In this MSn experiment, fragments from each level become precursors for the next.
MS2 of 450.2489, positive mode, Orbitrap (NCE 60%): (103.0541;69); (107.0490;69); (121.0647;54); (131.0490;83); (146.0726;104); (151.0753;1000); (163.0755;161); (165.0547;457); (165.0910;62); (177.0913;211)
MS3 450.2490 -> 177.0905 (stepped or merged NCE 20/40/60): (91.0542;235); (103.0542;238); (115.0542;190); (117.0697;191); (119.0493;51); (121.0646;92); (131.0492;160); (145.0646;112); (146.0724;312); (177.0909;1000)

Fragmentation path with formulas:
C24H36NO7+ -(C13H23NO5)-> C11H13O2+
Which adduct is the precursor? [M+NH4]+
What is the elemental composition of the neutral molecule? C24H32O7
Biosynthetic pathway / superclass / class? Shikimates and Phenylpropanoids / Lignans / Dibenzylbutane lignans
Identify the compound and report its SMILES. COCC(Cc1ccc(OC)c(OC)c1)C(COC)Cc1cc(OC)c2c(c1)OCO2
Best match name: Niranthin
